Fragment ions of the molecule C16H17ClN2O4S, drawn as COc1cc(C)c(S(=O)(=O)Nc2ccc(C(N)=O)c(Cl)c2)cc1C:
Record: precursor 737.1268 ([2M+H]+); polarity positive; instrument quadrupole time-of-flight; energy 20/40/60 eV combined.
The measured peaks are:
peak 135.0813 / 7
peak 136.0892 / 11
peak 170.0265 / 2
peak 199.0433 / 7
peak 369.0670 / 100
Ion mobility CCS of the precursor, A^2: 263.5
